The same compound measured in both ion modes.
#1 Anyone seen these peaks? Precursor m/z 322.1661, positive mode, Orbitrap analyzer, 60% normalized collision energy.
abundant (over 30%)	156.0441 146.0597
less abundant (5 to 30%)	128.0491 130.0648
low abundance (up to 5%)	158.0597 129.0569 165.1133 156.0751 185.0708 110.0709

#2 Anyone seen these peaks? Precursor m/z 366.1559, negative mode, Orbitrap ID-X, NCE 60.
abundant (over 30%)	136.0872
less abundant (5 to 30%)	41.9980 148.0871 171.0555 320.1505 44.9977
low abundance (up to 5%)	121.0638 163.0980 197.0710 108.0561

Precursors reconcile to 321.1588 from 322.1661 as [M+H]+; 321.1577 from 366.1559 as [M+HCOO]-.
1. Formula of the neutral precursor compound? C18H19N5O
2. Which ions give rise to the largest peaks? from the [M+H]+ precursor, 158.0597 C10H8NO+; 156.0441 C10H6NO+; 130.0648 C9H8N+; 128.0491 C9H6N+
3. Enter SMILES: Cc1nc(C2CCN(C(=O)c3ccc4ncccc4c3)CC2)n[nH]1
4. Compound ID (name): 6-[4-(5-METHYL-4H-1,2,4-TRIAZOL-3-YL)PIPERIDINE-1-CARBONYL]QUINOLINE
